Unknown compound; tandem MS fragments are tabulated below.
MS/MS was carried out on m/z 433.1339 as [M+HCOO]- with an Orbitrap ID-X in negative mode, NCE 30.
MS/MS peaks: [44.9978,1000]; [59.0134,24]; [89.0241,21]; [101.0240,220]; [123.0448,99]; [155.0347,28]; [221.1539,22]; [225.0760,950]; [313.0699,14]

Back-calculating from [M+HCOO]-, 433.1339 - 44.9982 yields a neutral mass of 388.1357 Da.
Candidate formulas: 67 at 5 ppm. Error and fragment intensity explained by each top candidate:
C18H25FO6S +0.3 ppm, 99%
C16H19F3N4O4 -0.4 ppm, 99%
C17H24O10 -3.2 ppm, 99%
Coverage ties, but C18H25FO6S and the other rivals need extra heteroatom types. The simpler C17H24O10 is right (-3.2 ppm; RDBE 6).
Annotated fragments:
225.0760 C11H13O5-, loss of C7H12O7
123.0448 C7H7O2-, loss of C11H18O10
101.0240 C4H5O3-, loss of C14H20O9
44.9978 CHO2-, loss of C17H24O10
Annotation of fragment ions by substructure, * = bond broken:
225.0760 *OC1OC=C(C(=O)OC)C2CC(=O)C(C)C12
101.0240 *OC=C(*)C(=O)OC
The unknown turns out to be 7-Ketologanin; its formula is C17H24O10 and its SMILES is COC(=O)C1=COC(OC2OC(CO)C(O)C(O)C2O)C2C(C)C(=O)CC12.
Which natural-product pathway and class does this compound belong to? Terpenoids; Monoterpenoids; Iridoids monoterpenoids
